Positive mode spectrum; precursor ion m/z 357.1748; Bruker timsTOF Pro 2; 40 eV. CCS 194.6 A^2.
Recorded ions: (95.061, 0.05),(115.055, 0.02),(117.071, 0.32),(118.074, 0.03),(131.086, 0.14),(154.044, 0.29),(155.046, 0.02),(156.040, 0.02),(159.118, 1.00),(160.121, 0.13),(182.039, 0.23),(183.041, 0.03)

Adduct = [M+H]+
Formula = C19H24N4OS
Fragments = 182.039 C7H8N3OS+; 159.118 C12H15+; 154.044 C6H8N3S+; 131.086 C10H11+; 117.071 C9H9+; 95.061 C5H7N2+
Smiles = Cc1cc(N)nc(SCC(=O)NC(C)c2ccc3c(c2)CCCC3)n1
